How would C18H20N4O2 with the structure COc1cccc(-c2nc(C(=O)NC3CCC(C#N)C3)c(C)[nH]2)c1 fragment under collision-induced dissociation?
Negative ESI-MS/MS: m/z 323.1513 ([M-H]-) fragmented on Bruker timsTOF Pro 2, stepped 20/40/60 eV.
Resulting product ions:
90.035 3 C6H4N-
118.031 12 C7H4NO-
143.062 5 C9H7N2-
144.070 30 C9H8N2-
172.064 47 C10H8N2O-
187.088 18 C11H11N2O-
308.128 13 C17H16N4O2-
323.152 100 C18H19N4O2-
Collision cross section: 189.7
